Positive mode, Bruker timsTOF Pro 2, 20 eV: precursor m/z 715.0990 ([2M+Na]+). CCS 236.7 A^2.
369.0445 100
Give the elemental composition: C12H12F2N4O4S
Anyone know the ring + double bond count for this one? 8
